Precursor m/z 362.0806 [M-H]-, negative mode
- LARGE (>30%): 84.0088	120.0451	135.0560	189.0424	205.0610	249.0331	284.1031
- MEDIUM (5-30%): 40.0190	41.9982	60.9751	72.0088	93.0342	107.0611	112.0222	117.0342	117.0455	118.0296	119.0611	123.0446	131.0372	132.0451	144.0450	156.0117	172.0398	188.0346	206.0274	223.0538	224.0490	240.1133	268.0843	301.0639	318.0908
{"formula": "C16H17N3O5S", "diagnostic_ions": "41.9982 = cyanate", "rdbe": "10", "smiles": "C1(C)=C(C(=O)O)N2C(=O)C(NC(=O)C(N)c3ccc(O)cc3)C2SC1", "name": "cefadroxil", "instrument": "Orbitrap ID-X, MSn scans merged into one pseudo-MS2", "collision_energy": "merged NCE 15/20/40/60"}
